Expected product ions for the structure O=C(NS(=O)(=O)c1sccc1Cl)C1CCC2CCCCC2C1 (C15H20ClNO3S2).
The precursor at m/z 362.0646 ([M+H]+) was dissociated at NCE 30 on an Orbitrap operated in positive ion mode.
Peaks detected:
81.0695(87%) [C6H9+]; 95.0852(17%) [C7H11+]; 97.0280(12%); 137.1320(100%) [C10H17+]; 180.9176(9%) [C4H2ClO2S2+]; 197.9441(8%) [C4H5ClNO2S2+]
